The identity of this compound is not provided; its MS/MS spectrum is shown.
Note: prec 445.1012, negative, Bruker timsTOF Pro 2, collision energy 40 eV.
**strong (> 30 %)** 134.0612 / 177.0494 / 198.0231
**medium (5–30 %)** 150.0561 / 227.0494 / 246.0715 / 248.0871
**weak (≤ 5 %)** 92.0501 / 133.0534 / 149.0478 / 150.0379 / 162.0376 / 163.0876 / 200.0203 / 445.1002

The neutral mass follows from [M-H]- as 445.1012 + 1.0073 = 446.1085 Da.
Neutral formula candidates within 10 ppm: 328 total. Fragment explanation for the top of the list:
C12H15F5N8O5 -0.2 ppm, 100%
C20H22N4O4S2 +0.5 ppm, 100%
C20H14N8O5 -0.5 ppm, 100%
In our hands C20H22N4O4S2 and C20H14N8O5 covered the product ions equally; we went with C20H22N4O4S2 (+0.5 ppm, RDBE 12).
Reading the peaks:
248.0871 C12H14N3OS-, loss of C8H7NO3S
246.0715 C12H12N3OS-, loss of C8H9NO3S
198.0231 C8H8NO3S-, loss of C12H13N3OS
177.0494 C9H9N2S-, loss of C11H12N2O4S
134.0612 C8H8NO-, loss of C12H13N3O3S2
Substructures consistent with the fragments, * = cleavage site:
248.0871 *N(C)CC(=O)Nc1nc2c(C)cc(C)cc2s1
246.0715 *N(C)CC(=O)Nc1nc2c(C)cc(C)cc2s1
198.0231 *S(=O)(=O)c1ccc(NC(C)=O)cc1
177.0494 *Nc1nc2c(C)cc(C)cc2s1
Hit: N-(4,6-dimethyl-1,3-benzothiazol-2-yl)-2-(N-methyl-4-acetamidobenzenesulfonamido)acetamide, C20H22N4O4S2, CC(=O)Nc1ccc(S(=O)(=O)N(C)CC(=O)Nc2nc3c(C)cc(C)cc3s2)cc1
